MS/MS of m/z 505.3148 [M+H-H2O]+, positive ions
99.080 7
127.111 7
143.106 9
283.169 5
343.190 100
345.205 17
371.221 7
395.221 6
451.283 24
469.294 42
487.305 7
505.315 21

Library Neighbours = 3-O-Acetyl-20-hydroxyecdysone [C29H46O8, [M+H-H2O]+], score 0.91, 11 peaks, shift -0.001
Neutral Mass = 522.3193
Formula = C29H46O8
Fragments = 469.294 C29H41O5+; 451.283 C29H39O4+; 371.221 C23H31O4+; 345.205 C21H29O4+; 343.190 C21H27O4+; 143.106 C8H15O2+; 127.111 C8H15O+; 99.080 C6H11O+
Class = Steroids and steroid derivatives
Smiles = OC(C)(C(O)CCC(C)(C)O)C1CCC2(O)C3=CC(=O)C4CC(O)C(OC(C)=O)CC4(C)C3CCC12C
Name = 2-O-Acetyl-20-hydroxyecdysone
Main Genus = Rhaponticum
Instrument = Orbitrap ID-X
Collision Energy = NCE 15
